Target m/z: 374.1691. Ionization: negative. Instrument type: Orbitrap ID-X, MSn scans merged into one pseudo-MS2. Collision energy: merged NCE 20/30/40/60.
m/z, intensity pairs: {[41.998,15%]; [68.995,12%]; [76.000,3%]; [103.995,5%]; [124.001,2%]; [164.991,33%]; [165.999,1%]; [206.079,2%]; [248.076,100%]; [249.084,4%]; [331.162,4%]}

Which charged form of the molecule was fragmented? [M-H]-. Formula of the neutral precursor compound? C17H24F3N3O3. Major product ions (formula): 331.162 C16H22F3N2O2-; 164.991 C4F3N2O2-; 103.995 C3F2NO-; 68.995 CF3-; 41.998 CNO-. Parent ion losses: CHNO (isocyanic acid) to 331.162. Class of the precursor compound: Amino acids, peptides, and analogues. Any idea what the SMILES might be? O=C(NC1(C(F)(F)F)NC(=O)N(C2CCCCC2)C1=O)C1CCCCC1.
